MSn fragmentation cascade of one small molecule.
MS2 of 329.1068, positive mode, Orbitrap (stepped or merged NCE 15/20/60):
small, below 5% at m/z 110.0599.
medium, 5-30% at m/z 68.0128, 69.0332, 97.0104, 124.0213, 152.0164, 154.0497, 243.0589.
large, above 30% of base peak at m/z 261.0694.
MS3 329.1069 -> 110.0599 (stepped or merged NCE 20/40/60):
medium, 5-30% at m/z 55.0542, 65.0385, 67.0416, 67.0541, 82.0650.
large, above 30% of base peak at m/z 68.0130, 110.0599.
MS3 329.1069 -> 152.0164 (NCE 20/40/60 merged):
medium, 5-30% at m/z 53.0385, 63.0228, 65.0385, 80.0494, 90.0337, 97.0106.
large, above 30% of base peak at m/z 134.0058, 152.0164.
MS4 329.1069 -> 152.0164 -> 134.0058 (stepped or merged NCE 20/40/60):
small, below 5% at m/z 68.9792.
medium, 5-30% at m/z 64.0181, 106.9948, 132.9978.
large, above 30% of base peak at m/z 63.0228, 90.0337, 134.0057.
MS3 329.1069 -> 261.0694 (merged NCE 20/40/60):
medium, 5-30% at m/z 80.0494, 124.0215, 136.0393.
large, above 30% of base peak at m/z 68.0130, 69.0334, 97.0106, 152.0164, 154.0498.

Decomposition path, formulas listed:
C16H17N4O2S+ -(C10H9N3OS)-> C6H8NO+
C16H17N4O2S+ -(C9H11N3O)-> C7H6NOS+ -(H2O)-> C7H4NS+
C16H17N4O2S+ -(C3H4N2)-> C13H13N2O2S+
{"adduct": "[M+H]+", "formula": "C16H16N4O2S", "smiles": "c1(C(CNC(=O)c2cc(C3CC3)on2)n2cccn2)cccs1"}
